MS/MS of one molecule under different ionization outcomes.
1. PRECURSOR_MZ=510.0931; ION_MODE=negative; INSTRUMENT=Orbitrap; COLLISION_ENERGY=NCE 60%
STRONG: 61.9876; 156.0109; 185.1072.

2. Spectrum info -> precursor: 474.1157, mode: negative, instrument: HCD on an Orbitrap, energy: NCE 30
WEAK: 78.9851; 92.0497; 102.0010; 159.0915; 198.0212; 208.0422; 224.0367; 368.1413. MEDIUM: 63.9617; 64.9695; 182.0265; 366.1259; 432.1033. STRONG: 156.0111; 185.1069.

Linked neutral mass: 475.1237 from 510.0931 as [M+Cl]-; 475.1230 from 474.1157 as [M-H]-
{"formula": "C22H25N3O5S2", "smiles": "CC(=O)Nc1ccc(S(=O)(=O)C2CS(=O)(=O)CC2NCCc2c[nH]c3ccccc23)cc1"}
